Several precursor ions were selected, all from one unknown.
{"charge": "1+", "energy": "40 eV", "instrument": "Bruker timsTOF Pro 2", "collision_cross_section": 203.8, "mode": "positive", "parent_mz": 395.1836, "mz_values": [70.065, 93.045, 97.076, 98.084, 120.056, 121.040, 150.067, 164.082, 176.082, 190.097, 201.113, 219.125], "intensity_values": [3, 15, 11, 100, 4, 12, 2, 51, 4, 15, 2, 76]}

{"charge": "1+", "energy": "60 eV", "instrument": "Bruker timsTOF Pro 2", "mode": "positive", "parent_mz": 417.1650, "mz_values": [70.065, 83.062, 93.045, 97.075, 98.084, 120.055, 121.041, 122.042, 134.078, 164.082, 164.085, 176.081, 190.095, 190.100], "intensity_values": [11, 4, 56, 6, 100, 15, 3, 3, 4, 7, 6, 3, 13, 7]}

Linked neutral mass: 394.1763 from 395.1836 as [M+H]+; 394.1758 from 417.1650 as [M+Na]+
1. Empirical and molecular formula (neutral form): C20H22N6O3
2. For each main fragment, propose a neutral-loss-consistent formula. from the [M+H]+ precursor, 219.125 C11H15N4O+; 190.097 C10H12N3O+; 164.082 C8H10N3O+; 98.084 C5H10N2+; 93.045 C5H5N2+
3. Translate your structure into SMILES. n1c(-c2ccc(OC)cc2)noc1CN1CCN(C(=O)c2cnc(C)cn2)CC1
4. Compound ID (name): 2-(4-{[3-(4-methoxyphenyl)-1,2,4-oxadiazol-5-yl]methyl}piperazine-1-carbonyl)-5-methylpyrazine
